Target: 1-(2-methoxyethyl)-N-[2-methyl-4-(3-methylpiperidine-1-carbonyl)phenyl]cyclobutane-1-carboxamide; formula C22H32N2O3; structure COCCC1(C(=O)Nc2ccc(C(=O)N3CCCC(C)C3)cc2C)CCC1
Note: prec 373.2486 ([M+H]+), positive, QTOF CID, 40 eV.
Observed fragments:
[313.192, 100] = C19H25N2O2+
[81.071, 45] = C6H9+
[341.224, 33] = C21H29N2O2+
[113.097, 29] = C7H13O+
[126.092, 17] = C7H12NO+
[141.092, 14] = C8H13O2+
[274.145, 11] = C16H20NO3+
[83.086, 10] = C6H11+
[79.055, 9] = C6H7+
[214.087, 9] = C13H12NO2+
[134.061, 8] = C8H8NO+
[373.251, 7] = C22H33N2O3+
